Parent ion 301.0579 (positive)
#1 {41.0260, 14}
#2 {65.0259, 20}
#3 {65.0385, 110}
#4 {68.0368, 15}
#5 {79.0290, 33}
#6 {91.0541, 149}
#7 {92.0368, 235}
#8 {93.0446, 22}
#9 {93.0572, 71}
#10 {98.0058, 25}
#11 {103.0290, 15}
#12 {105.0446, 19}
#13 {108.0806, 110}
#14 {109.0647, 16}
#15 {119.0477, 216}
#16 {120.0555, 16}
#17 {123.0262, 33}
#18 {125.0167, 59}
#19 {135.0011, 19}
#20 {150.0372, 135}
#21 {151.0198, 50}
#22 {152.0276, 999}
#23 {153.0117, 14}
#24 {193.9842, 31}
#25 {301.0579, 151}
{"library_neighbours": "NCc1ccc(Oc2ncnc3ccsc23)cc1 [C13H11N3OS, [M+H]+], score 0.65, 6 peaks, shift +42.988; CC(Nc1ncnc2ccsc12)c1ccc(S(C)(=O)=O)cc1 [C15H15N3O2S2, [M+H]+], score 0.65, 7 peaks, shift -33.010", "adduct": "[M+H]+", "formula": "C14H12N4S2", "fragments": "193.9842 C7H4N3S2+; 152.0276 C6H6N3S+; 151.0198 C6H5N3S+; 150.0372 C8H8NS+; 108.0806 C7H10N+; 93.0572 C6H7N+; 91.0541 C7H7+", "groups": "aniline nitrogen; benzene ring", "smiles": "Cc1ccc(NC(=S)Nc2ccc3nsnc3c2)cc1", "instrument": "Orbitrap ID-X, MSn scans merged into one pseudo-MS2", "collision_energy": "merged NCE 20/30/40/60"}
